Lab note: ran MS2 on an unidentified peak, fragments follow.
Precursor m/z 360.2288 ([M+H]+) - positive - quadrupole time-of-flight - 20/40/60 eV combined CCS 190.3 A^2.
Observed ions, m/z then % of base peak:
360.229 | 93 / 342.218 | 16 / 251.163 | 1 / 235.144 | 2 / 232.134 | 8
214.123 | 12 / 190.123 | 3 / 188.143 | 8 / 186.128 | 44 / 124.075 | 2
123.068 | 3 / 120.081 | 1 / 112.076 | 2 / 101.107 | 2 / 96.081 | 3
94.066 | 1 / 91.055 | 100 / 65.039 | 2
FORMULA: C20H29N3O3
SMILES: CC1(C)C(=O)NCCN1C(=O)CC1(O)CCCN(Cc2ccccc2)C1
